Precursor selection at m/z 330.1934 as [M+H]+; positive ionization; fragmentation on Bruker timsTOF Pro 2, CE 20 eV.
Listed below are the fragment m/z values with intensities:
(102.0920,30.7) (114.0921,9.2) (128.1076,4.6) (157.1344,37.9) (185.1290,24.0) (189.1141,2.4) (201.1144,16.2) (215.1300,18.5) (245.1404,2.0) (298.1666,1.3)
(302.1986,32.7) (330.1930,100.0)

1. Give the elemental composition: C17H23N5O2
2. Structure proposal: COCCN1CCCN(Cc2ncnn2-c2ccccc2)CC1=O
